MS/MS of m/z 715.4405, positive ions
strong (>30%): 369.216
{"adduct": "[2M+Na]+", "formula": "C20H30N2O3", "fragments": "369.216 C20H30N2NaO3+", "instrument": "Bruker timsTOF Pro 2", "collision_energy": "20 eV", "ccs": "269.1"}
